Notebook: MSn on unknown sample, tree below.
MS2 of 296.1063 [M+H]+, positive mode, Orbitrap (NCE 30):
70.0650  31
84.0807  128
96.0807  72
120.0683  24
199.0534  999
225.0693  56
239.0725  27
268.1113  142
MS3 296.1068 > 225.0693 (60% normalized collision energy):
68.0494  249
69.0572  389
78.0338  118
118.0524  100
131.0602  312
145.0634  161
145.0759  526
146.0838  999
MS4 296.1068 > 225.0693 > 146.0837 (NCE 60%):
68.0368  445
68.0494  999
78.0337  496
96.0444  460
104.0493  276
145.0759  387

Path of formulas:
C13H18N3O3S+ -(C3H5NO)-> C10H13N2O2S+ -(CH3O2S)-> C9H10N2+
{"formula": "C13H17N3O3S", "smiles": "CS(=O)(=O)c1ccc(N2CCN(C3CC3)C(=O)C2)nc1"}
